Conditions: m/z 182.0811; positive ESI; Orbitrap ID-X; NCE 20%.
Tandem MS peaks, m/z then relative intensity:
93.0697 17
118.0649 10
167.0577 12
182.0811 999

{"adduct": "[M+H]+", "candidate_formulas": "C9H11NO3 (-0.4 ppm), C7H13F2NS (+0.8 ppm), C4H12ClN5O (+4.3 ppm)", "formula": "C9H11NO3", "smiles": "CC(C)c1cc(C(=O)O)cc(=O)[nH]1"}
